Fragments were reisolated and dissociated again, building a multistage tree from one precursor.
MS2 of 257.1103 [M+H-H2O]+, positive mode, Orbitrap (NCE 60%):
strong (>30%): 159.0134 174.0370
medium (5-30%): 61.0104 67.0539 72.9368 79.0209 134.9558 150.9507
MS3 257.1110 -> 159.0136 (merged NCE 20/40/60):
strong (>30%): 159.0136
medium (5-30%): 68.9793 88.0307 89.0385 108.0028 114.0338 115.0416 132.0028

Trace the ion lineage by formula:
C15H17N2S+ -(C6H12N)-> C9H5NS+
Q: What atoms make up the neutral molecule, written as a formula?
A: C15H18N2OS
Q: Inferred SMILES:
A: CN(C(=O)c1cc2ccccc2s1)C(CN)C1CC1
